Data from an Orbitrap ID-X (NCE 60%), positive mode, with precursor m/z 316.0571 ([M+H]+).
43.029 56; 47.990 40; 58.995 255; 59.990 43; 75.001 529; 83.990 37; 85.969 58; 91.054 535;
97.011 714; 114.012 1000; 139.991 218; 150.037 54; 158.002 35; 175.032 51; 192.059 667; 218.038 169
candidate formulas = C15H13N3OS2 (-0.6 ppm), C11H16ClF2NO3S (-2.9 ppm), C9H10ClF4N5O (-3.7 ppm), C11H13ClF3NO4 (+4.1 ppm), C23H6FN (+4.4 ppm); 37 CHNOPSFCl formulas within 5 ppm
formula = C15H13N3OS2
diagnostic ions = 91.054 = benzyl/tropylium
smiles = c1cccc(Cc2nnc(NC(=O)Cc3cccs3)s2)c1
